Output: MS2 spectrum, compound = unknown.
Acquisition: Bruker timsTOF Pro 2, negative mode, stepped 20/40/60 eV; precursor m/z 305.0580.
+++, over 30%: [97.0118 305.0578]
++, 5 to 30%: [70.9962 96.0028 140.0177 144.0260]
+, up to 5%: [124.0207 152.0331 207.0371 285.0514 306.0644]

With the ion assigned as [M-H]-, the free molecule has mass 305.0580 + 1.0073 = 306.0653.
Formula: C12H13F3N2O2S, +1.0 ppm, RDBE 6 (one of 72 candidates at 10 ppm).
The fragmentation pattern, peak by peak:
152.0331 C5H5F3NO-, loss of C7H7NOS
140.0177 C6H6NOS-, loss of C6H6F3NO
97.0118 C5H5S-, loss of C7H7F3N2O2
Substructures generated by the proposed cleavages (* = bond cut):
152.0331 *CC(=O)N(C*)CC(F)(F)F
140.0177 *NC(=O)c1sccc1C
97.0118 *c1sccc1C
Pretty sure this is N1(CC(F)(F)F)CC(NC(=O)c2sccc2C)CC1=O - formula checks out as C12H13F3N2O2S.
